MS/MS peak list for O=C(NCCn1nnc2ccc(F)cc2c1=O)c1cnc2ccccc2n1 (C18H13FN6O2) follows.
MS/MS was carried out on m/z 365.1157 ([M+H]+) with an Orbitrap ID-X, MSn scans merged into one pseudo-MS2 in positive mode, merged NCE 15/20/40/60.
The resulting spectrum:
major: 44.0495 [C2H6N+] 129.0448 [C8H5N2+] 147.0554 199.0980 200.0820 [C11H10N3O+]. moderate: 45.0336 130.0400 [C7H4N3+] 139.0191 156.0557 [C9H6N3+]. minor: 102.0338 120.0444 131.0605 [C8H7N2+] 164.0509 294.0678 337.1098.
